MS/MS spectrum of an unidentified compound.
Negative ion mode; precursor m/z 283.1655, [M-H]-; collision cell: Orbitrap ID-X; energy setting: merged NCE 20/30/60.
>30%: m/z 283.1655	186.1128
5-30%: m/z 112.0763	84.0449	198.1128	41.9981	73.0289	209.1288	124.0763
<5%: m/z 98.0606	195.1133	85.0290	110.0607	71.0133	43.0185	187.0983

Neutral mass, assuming [M-H]-: 283.1655 + 1.0073 = 284.1728 Da.
5 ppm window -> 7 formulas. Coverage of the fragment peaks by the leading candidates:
C8H25N6O3P +0.7 ppm, 65%
C12H26F2N2OS -2.2 ppm, 72%
C14H24N2O4 -2.9 ppm, 99%
Under C14H24N2O4, m/z 73.0289 reads as C3H5O2-; under C12H26F2N2OS it has no valid formula.
We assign C14H24N2O4, which fits the MS/MS peaks best (-2.9 ppm; RDBE = 4).
Taking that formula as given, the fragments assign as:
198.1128 C10H16NO3-, loss of C4H7NO
186.1128 C9H16NO3-, loss of C5H7NO
112.0763 C6H10NO-, loss of C8H13NO3
84.0449 C4H6NO-, loss of C10H17NO3
41.9981 CNO-, loss of C13H23NO3; cyanate
Annotation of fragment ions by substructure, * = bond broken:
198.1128 *CCCC(C*)C(=O)NCC(C)(O)CO
84.0449 *N(*)C(=O)C1CC1
Hence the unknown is CC(O)(CO)CNC(=O)C1CCCN(C(=O)C2CC2)C1, corresponding to C14H24N2O4.
